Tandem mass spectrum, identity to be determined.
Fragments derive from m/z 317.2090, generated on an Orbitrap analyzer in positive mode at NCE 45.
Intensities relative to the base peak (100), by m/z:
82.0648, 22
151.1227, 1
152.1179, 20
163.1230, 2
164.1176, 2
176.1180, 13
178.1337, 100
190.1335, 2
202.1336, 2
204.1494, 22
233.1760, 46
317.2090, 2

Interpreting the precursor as [M+H]+ gives M = 317.2090 - 1.0073, i.e. 316.2017 Da.
Even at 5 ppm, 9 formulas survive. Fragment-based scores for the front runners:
C8H26ClFN10 +0.9 ppm, 45%
C16H24N6O +1.8 ppm, 100%
C13H25FN6O2 -1.8 ppm, 63%
C14H29N4O2P -3.4 ppm, 63%
C16H24N6O (+1.8 ppm, RDBE 8) gives the best fit to the product ions.
So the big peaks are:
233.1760 C13H21N4+, loss of C3H4N2O
204.1494 C12H18N3+, loss of C4H7N3O
178.1337 C10H16N3+, loss of C6H9N3O
152.1179 C8H14N3+, loss of C8H11N3O
82.0648 C5H8N+, loss of C11H17N5O
Identified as CCc1c(C)nc(C)nc1N1CCN(Cc2nnc(C)o2)CC1 (molecular formula C16H24N6O).
